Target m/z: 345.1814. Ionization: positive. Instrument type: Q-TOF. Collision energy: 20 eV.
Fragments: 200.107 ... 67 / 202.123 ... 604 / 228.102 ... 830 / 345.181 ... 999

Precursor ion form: [M+H]+
Candidate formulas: C19H24N2O4 (+1.5 ppm), C9H22F2N8O4 (+2.7 ppm), C18H29ClO4 (-3.8 ppm), C17H21FN6O (-5.7 ppm), C9H23ClF2N10 (-6.5 ppm); 52 CHNOPSFCl formulas within 10 ppm
Anyone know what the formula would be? C19H24N2O4
Annotated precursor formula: C19H25N2O4+
Which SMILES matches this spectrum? COC1COCC1NC(=O)N1CCCC2(C=Cc3ccccc3O2)C1
Compound: rac-N-[(3R,4R)-4-methoxyoxolan-3-yl]spiro[chromene-2,3'-piperidine]-1'-carboxamide
